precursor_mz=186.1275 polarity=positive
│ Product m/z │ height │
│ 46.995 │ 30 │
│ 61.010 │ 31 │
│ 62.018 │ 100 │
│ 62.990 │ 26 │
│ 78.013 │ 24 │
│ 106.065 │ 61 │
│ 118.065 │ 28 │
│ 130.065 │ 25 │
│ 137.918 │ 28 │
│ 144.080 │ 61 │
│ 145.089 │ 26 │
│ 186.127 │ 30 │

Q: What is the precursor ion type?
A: [M+H-2H2O]+
Q: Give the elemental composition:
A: C13H19NO2
Q: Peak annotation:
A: 118.065 C8H8N+; 106.065 C7H8N+
Q: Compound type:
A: Fatty Acyls / Fatty acids and conjugates
Q: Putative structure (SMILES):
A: Nc1ccccc1CCCCCCC(=O)O
Q: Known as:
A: 7-(2-aminophenyl)heptanoic acid
Q: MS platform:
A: Orbitrap ID-X
Q: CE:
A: NCE 45%
